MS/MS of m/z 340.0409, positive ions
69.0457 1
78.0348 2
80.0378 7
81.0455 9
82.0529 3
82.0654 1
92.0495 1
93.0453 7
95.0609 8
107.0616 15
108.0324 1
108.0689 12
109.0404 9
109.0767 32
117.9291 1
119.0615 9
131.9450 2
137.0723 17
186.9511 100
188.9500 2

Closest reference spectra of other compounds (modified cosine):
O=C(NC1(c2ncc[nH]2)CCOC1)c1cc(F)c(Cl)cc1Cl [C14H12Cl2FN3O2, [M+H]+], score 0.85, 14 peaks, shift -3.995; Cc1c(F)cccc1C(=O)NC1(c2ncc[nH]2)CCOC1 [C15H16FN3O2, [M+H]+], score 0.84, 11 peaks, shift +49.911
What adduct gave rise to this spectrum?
[M+H]+
Chemical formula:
C12H14BrN5O2
Parent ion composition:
C12H15BrN5O2+
Putative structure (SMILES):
Cn1cc(Br)c(C(=O)NC2(c3ncc[nH]3)CCOC2)n1
Instrument:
Bruker timsTOF Pro 2
Which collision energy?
60 eV
CCS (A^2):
169.2
